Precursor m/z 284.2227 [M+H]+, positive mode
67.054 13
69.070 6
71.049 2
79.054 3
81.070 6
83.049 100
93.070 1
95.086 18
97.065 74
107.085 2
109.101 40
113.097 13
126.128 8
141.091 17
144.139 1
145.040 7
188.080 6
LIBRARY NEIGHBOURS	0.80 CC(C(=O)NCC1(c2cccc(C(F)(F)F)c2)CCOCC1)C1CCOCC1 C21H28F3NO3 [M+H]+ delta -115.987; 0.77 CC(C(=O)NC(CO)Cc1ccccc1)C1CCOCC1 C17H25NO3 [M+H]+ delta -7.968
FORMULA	C16H29NO3
FRAGMENTS	141.091 C8H13O2+; 109.101 C8H13+; 97.065 C6H9O+; 95.086 C7H11+; 83.049 C5H7O+
GROUPS	amide, alcohol
SMILES	CC(C(=O)NCC1(C)CCCCC1O)C1CCOCC1
INSTRUMENT	Bruker timsTOF Pro 2
COLLISION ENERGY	40 eV
CCS	168.8
